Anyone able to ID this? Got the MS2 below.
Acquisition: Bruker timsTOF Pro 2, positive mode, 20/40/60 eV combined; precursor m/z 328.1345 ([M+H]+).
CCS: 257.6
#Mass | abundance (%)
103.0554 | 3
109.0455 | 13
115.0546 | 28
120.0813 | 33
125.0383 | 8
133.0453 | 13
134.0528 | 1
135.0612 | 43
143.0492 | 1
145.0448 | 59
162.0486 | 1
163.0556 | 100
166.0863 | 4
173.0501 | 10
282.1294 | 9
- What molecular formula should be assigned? C19H18FNO3
- Output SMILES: O=C(O)C(Cc1ccccc1)NC(=O)C1CC1c1ccc(F)cc1
